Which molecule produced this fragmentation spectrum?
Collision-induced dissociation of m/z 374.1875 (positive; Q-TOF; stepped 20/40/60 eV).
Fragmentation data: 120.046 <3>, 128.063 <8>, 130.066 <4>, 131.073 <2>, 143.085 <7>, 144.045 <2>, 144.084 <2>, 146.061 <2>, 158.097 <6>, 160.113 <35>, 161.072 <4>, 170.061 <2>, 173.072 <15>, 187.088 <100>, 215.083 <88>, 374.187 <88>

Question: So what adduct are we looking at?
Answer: [M+H]+
Question: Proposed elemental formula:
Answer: C23H23N3O2
Question: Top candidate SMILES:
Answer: O=C(CCCc1nc2ccccc2c(=O)[nH]1)N1Cc2ccccc2C2(CC2)C1
